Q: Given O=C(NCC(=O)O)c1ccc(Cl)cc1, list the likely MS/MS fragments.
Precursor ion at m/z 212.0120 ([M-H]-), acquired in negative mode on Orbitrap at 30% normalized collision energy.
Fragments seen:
'41.9983','2';'111.0006','100';'120.0453','41';'132.0453','22';'154.9903','12';'166.0063','2';'168.0219','79';'212.0116','8'
